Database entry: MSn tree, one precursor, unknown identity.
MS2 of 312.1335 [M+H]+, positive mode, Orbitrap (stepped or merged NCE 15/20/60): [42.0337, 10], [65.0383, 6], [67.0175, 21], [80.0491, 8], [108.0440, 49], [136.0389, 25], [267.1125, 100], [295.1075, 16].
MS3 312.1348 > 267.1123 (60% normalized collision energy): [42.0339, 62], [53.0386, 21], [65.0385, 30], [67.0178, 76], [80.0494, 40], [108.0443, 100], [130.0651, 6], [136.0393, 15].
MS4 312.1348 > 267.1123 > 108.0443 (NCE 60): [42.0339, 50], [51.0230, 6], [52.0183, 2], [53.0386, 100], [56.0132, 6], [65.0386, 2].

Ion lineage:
C17H18N3O3+ -(CH3NO)-> C16H15N2O2+ -(C10H9NO)-> C6H6NO+
Formula: C17H17N3O3
Smiles: Cc1cc(C(=O)N2Cc3ccccc3CC2C(N)=O)cc(=O)[nH]1
